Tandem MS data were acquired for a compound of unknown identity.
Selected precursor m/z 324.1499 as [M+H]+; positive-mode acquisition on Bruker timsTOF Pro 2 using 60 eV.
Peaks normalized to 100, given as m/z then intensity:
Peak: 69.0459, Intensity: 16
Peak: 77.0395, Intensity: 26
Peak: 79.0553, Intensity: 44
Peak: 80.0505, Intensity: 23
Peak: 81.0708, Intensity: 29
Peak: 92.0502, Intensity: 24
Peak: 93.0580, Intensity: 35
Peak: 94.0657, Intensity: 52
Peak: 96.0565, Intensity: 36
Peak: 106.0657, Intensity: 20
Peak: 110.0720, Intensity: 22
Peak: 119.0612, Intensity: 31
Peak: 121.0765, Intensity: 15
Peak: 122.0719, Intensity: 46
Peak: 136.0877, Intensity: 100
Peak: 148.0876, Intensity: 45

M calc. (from [M+H]+): 324.1499 - 1.0073 = 323.1426 Da
Formula: C14H21N5O2S, +3.2 ppm, RDBE 7 (one of 36 candidates at 10 ppm).
Assign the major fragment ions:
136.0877 C7H10N3+, loss of C7H12N2O2S
122.0719 C6H8N3+, loss of C8H14N2O2S
96.0565 C4H6N3+, loss of C10H16N2O2S
94.0657 C6H8N+, loss of C8H14N4O2S
93.0580 C6H7N+, loss of C8H15N4O2S
Suggested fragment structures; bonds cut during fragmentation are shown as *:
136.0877 *Nc1[nH]nc(C2CC2)c1C
122.0719 *Nc1[nH]nc(C2CC2)c1*
96.0565 *Nc1[nH]nc(*)c1C
In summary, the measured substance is Cc1c(C2CC2)n[nH]c1NS(=O)(=O)c1cnn(C(C)(C)C)c1, of composition C14H21N5O2S.
